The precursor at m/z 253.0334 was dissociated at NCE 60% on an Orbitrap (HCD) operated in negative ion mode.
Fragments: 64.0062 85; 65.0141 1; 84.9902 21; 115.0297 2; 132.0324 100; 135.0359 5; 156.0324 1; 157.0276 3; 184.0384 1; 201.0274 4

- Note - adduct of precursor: [M-H]-
- Molecular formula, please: C10H5F3N4O
- Known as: FCCP
- Please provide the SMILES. N#CC(C#N)=NNc1ccc(OC(F)(F)F)cc1
